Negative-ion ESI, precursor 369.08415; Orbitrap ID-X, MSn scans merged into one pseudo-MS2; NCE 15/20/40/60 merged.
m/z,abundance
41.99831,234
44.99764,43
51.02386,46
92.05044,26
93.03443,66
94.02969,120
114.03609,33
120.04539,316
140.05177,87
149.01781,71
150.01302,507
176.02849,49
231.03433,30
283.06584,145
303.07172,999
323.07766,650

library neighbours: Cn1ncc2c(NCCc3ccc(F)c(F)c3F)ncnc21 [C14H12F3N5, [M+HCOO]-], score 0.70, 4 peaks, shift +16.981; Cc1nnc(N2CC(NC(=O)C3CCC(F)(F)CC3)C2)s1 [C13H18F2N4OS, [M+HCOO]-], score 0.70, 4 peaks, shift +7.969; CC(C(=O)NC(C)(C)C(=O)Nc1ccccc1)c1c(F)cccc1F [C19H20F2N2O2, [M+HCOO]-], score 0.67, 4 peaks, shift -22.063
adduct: [M+HCOO]-
candidate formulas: C12H17FO9 (+0.9 ppm), C14H14F2N4OS (+1.0 ppm), C9H18F2O10 (-2.6 ppm), C12H16F3N2O3P (+2.7 ppm), C8H17Cl2F3N6 (+4.8 ppm); 39 CHNOPSFCl formulas within 5 ppm
formula: C14H14F2N4OS
groups: amide, thiophene, pyrimidine
smiles: c1(N2CC(NC(=O)C3CC(F)(F)C3)C2)ncnc2ccsc12
